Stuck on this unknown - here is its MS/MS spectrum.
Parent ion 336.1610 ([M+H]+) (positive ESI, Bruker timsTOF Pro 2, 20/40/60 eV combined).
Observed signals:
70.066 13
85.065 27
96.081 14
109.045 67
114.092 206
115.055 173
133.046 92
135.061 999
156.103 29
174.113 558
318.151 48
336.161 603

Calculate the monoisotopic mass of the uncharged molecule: 335.1533
What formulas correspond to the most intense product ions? 174.113 C8H16NO3+, 135.061 C9H8F+, 114.092 C6H12NO+
Molecular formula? C18H22FNO4
What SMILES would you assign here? O=C(O)CCN(CC1CCCO1)C(=O)C1CCc2cc(F)ccc21
